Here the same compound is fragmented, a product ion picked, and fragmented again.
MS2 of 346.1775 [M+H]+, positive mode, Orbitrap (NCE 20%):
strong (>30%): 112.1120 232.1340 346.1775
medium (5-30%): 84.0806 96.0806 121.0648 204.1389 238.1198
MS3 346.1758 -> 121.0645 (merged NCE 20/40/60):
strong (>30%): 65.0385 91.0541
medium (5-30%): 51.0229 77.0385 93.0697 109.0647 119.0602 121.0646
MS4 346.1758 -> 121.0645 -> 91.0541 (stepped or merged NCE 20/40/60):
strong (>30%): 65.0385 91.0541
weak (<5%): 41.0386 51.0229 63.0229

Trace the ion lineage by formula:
C18H24N3O4+ -(C10H15N3O3)-> C8H9O+ -(CH2O)-> C7H7+
Predicted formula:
C18H23N3O4
SMILES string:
Cc1cccc(OCC(=O)N2CCCC(OCc3nc(C)no3)C2)c1
Proposed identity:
1-{3-[(3-METHYL-1,2,4-OXADIAZOL-5-YL)METHOXY]PIPERIDIN-1-YL}-2-(3-METHYLPHENOXY)ETHAN-1-ONE
